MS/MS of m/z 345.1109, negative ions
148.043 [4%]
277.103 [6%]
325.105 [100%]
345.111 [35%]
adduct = [M-H]-
formula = C15H23FN2O2S2
smiles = CSCCC(O)C(=O)NCC1CC(F)CN1Cc1cccs1
instrument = Bruker timsTOF Pro 2
collision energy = 20 eV
ccs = 182.5
